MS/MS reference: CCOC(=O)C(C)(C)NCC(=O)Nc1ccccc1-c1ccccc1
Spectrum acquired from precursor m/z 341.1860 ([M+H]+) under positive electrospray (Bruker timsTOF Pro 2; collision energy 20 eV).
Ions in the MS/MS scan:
   Product m/z  rel. int. (%)     annotation
       70.0666              2         C4H8N+
      116.1080             43       C6H14NO+
      144.1026             99      C7H14NO2+
      170.0971              4       C12H12N+
      267.1498            100     C17H19N2O+
      341.1874             37    C20H25N2O3+
